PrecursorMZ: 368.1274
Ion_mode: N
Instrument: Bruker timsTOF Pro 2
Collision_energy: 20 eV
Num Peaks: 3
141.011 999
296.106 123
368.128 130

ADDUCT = [M-H]-
FORMULA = C18H24ClNO5
FRAGMENTS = 296.106 C15H19ClNO3-; 141.011 C7H6ClO-
GROUPS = carboxylic acid, amide, benzene ring, aryl chloride
SMILES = c1c(C)ccc(Cl)c1OC(C)C(=O)N(CCC(=O)O)C1CCOCC1
NAME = 3-[2-(2-chloro-5-methylphenoxy)-N-(oxan-4-yl)propanamido]propanoic acid
